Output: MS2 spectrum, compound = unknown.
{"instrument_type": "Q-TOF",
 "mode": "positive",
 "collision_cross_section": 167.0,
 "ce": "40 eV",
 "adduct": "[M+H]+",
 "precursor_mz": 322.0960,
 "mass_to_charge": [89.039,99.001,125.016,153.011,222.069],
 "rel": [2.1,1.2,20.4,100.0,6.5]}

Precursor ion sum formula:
C15H17ClN3O3+
Fragmentation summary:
222.069 C12H13ClNO+; 153.011 C8H6ClO+; 125.016 C7H6Cl+
Identify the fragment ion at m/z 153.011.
C8H6ClO+
What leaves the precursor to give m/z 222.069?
C3H4N2O2
Composition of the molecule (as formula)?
C15H16ClN3O3
Structure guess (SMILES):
c1c(C)ccc(C(=O)NC2COCC2Oc2cn[nH]c2)c1Cl
